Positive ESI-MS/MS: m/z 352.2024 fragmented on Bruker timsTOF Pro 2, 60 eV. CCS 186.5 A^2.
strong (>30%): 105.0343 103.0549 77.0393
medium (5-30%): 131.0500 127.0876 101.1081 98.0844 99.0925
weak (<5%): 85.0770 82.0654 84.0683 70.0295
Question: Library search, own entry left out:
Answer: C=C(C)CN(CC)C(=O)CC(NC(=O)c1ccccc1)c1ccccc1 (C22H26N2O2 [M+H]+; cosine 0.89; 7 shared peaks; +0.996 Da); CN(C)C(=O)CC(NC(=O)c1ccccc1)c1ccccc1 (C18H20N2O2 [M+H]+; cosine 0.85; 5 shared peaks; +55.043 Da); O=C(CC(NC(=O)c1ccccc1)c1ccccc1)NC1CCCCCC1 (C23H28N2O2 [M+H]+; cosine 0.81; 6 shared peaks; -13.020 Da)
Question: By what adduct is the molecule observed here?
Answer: [M+H]+
Question: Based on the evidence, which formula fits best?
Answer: C21H25N3O2
Question: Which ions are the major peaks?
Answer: 131.0500 C9H7O+; 127.0876 C6H11N2O+; 105.0343 C7H5O+; 103.0549 C8H7+; 77.0393 C6H5+
Question: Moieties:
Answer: amide, tertiary amine, benzene ring, piperazine
Question: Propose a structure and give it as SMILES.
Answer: c1cccc(C(CC(=O)N2CCN(C)CC2)NC(=O)c2ccccc2)c1
